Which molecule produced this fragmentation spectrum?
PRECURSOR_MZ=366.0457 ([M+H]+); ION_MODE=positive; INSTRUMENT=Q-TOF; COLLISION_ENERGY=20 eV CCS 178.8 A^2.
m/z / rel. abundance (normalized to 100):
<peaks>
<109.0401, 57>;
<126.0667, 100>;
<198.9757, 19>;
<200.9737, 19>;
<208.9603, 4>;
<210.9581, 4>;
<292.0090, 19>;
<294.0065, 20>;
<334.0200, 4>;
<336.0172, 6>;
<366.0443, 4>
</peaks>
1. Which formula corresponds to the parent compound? C15H16BrN3O3
2. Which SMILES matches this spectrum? COC(=O)CC(NC(=O)c1cc(C)n[nH]1)c1cccc(Br)c1
